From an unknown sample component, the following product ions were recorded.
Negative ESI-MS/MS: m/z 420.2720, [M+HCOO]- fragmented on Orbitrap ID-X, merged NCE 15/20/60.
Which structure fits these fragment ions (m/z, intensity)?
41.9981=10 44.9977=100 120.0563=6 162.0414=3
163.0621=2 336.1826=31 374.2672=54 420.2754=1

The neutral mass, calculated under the [M+HCOO]- assumption, is 420.2720 - 44.9982 = 375.2738 Da.
Taking C19H33N7O from the 8 candidates at 5 ppm (-2.3 ppm error, RDBE 7).
With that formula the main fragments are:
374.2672 C19H32N7O-, loss of formic acid from the adduct (CH2O2)
120.0563 C6H6N3-, loss of C14H28N4O3
41.9981 CNO-, loss of C19H34N6O2; cyanate
Substructures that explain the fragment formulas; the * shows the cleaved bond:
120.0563 *C1CCc2ncnn2C1
This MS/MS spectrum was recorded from CC(C)N1CCN(C2CCN(C(=O)NC3CCc4ncnn4C3)CC2)CC1, which has the formula C19H33N7O.
